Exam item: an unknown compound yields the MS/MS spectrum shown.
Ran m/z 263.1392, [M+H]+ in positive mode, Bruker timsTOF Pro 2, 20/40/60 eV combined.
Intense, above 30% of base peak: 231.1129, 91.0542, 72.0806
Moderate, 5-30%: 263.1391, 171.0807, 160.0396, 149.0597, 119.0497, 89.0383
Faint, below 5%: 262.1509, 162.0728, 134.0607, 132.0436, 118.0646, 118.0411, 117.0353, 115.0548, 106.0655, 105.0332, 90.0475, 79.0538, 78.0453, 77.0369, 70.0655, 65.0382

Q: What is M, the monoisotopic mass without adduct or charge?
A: 262.1317
Q: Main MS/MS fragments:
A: 231.1129 C13H15N2O2+, 160.0396 C9H6NO2+, 149.0597 C9H9O2+, 134.0607 C8H8NO+, 119.0497 C8H7O+, 91.0542 C7H7+, 89.0383 C7H5+, 72.0806 C4H10N+
Q: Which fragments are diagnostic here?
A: 91.0542 = benzyl/tropylium, 77.0369 = phenyl
Q: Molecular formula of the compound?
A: C14H18N2O3
Q: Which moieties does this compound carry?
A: ester; methoxy; urea; benzene ring
Q: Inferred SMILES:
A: COC(=O)c1cccc(CNC(=O)NC2CC2C)c1
Q: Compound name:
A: methyl 3-({[(2-methylcyclopropyl)carbamoyl]amino}methyl)benzoate
